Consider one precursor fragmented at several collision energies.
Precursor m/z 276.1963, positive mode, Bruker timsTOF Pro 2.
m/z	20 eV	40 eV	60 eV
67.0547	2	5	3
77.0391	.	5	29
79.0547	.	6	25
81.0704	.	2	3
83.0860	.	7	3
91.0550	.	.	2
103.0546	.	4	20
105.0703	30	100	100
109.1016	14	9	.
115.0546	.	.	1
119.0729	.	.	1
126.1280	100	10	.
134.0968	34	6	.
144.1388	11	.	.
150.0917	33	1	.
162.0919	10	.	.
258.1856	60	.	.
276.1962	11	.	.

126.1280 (C8H16N+) dominates at low energy and 105.0703 (C8H9+) at high energy.
1. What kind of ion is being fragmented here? [M+H]+
2. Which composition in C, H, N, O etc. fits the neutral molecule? C17H25NO2
3. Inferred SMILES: c1cc(C)cc(CC(=O)NCC(O)C2CCCCC2)c1
